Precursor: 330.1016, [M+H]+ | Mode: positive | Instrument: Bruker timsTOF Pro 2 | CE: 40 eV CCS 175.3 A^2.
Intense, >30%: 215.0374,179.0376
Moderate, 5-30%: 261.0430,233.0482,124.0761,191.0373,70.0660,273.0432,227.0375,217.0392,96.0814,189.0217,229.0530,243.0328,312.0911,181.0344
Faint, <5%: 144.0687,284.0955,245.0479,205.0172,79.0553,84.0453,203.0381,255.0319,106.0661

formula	C17H16ClN3O2
rdbe	11
smiles	C1(=O)CC(C(=O)Nc2ccc(Cl)c3cccnc23)CN1C1CC1
